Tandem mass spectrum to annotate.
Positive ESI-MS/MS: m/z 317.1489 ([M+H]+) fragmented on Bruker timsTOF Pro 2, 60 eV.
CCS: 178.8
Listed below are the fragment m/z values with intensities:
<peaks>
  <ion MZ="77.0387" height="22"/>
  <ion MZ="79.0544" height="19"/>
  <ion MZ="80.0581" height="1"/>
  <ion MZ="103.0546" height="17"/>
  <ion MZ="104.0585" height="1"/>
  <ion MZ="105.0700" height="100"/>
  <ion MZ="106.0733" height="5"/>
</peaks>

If [M+H]+ is correct, the neutral compound is 317.1489 - 1.0073 = 316.1416 Da.
Taking C17H20N2O4 from the 44 candidates at 10 ppm (-2.2 ppm error, RDBE 9).
Subformula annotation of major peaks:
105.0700 C8H9+, loss of C9H12N2O4
103.0546 C8H7+, loss of C9H14N2O4
79.0544 C6H7+, loss of C11H14N2O4
77.0387 C6H5+, loss of C11H16N2O4; phenyl
The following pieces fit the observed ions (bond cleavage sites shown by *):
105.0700 *Cc1ccc(C)cc1
103.0546 *Cc1ccc(C)cc1
79.0544 *c1ccc(*)cc1
77.0387 *c1ccc(*)cc1
Answer: ethyl 2-[1-(5-methyl-1,2-oxazol-3-yl)-N-[(4-methylphenyl)methyl]formamido]acetate; C17H20N2O4; CCOC(=O)CN(Cc1ccc(C)cc1)C(=O)c1cc(C)on1
